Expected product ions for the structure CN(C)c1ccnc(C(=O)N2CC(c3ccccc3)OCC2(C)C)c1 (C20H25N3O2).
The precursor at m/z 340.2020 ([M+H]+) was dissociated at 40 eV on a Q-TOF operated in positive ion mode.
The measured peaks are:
106.0537:2[C6H6N2+] 121.0770:100[C7H9N2+] 139.0878:5 148.0879:3[C8H10N3+] 149.0719:4[C8H9N2O+] 177.0908:4 212.1320:5[C14H16N2+] 250.1350:17[C16H16N3+] 268.1456:15[C16H18N3O+]
Ion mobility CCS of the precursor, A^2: 181.1
